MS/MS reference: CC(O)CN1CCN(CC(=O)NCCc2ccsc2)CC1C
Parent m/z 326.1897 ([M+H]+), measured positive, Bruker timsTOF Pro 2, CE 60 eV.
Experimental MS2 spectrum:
medium (5-30%):
70.0659 [C4H8N+] 82.0659 [C5H8N+] 84.0813 [C5H10N+] 97.0771 [C5H9N2+] 100.0764 [C5H10NO+] 111.0267 [C6H7S+] 156.1262 [C8H16N2O+]
large (above 30% of base peak):
111.0922 [C6H11N2+]
CCS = 176.4
